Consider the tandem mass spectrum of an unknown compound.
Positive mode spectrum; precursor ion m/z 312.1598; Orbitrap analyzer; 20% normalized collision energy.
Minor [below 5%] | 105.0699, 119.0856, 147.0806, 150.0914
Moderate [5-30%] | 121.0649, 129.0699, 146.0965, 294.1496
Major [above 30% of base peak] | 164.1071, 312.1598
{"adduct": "[M+H]+", "formula": "C19H21NO3", "smiles": "COc1ccc(CC(=O)NCC2Cc3ccccc3CO2)cc1"}
